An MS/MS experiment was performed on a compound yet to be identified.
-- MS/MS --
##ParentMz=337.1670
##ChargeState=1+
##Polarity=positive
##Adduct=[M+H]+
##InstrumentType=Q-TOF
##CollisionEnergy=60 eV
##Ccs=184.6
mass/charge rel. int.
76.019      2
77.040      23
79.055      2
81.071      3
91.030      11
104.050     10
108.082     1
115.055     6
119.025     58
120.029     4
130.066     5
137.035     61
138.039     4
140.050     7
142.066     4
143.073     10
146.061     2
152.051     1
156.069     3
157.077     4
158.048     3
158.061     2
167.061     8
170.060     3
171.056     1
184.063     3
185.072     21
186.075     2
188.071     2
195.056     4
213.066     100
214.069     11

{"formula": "C19H20N4O2", "name": "4-(cyanomethyl)-N-(2-phenoxypyridin-4-yl)piperidine-1-carboxamide", "smiles": "N#CCC1CCN(C(=O)Nc2ccnc(Oc3ccccc3)c2)CC1"}
